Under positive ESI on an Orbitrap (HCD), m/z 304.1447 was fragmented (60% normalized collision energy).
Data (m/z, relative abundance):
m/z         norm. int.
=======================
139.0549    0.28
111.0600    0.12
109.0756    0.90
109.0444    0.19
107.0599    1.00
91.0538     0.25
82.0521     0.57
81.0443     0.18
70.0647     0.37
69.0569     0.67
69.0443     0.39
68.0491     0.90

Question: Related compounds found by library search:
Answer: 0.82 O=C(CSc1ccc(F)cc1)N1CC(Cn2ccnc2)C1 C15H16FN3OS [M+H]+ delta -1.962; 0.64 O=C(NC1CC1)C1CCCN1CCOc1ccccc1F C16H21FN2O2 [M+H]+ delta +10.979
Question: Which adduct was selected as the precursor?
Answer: [M+H]+
Question: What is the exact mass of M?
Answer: 303.1383
Question: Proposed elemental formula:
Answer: C16H18FN3O2
Question: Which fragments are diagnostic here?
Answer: 109.0444 = fluorobenzyl
Question: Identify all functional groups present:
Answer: amide, benzene ring, imidazole, aryl fluoride
Question: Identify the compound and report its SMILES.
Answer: CC(Oc1ccccc1F)C(=O)N1CC(Cn2ccnc2)C1
Question: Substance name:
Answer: 2-(2-fluorophenoxy)-1-{3-[(1H-imidazol-1-yl)methyl]azetidin-1-yl}propan-1-one
